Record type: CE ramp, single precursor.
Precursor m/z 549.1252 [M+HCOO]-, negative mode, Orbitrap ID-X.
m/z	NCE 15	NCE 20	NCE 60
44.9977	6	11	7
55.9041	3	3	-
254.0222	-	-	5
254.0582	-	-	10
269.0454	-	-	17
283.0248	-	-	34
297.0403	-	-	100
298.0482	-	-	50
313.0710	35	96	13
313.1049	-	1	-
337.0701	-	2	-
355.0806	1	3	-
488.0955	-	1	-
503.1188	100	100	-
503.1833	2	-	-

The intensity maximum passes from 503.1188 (C24H23O12-) at low energy to 297.0403 (C16H9O6-) at high energy.
Based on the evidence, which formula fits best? C24H24O12
Chemotaxonomic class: Phenylpropanoids and polyketides > Flavonoids
Pathway, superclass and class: Shikimates and Phenylpropanoids > Flavonoids > Flavones
Best-matching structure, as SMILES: COC(=O)C1OC(Oc2cc3oc(-c4ccc(OC)cc4)cc(=O)c3c(O)c2OC)C(O)C(O)C1O
Exam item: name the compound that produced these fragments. Comanthosid A
Source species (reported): Comanthosphace japonica
